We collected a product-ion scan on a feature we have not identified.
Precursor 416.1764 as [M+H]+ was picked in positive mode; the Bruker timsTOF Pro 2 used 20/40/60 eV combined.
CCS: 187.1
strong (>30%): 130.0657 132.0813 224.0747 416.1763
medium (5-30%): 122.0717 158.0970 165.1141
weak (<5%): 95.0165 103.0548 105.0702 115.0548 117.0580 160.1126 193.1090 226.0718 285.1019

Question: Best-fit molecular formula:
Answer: C20H25N5O3S
Question: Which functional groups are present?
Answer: amide, aniline nitrogen, sulfonamide, benzene ring, piperazine, pyrimidine
Question: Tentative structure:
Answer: C1CN(c2ncccn2)CCN1C(=O)C1Cc2ccccc2CN1S(=O)(=O)CC
